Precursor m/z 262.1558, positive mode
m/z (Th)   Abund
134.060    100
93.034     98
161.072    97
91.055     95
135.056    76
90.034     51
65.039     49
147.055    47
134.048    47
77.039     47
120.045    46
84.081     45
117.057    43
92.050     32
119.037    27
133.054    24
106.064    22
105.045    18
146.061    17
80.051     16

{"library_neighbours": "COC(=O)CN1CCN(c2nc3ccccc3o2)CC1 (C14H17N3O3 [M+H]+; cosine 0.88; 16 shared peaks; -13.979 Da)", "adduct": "[M+H]+", "formula": "C14H19N3O2", "fragments": "161.072 C9H9N2O+; 147.055 C8H7N2O+; 135.056 C7H7N2O+; 90.034 C6H4N+; 65.039 C5H5+", "diagnostic_ions": "77.039 = phenyl", "smiles": "c1cccc2nc(N3CCOC(CN(C)C)C3)oc12", "instrument": "Bruker timsTOF Pro 2", "collision_energy": "60 eV", "ccs": "153.1"}
